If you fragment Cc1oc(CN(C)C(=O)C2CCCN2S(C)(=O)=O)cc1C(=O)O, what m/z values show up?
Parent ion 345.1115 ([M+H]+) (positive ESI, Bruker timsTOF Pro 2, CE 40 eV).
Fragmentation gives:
79.019	3
121.029	50
139.040	100
148.042	16
CCS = 175.6
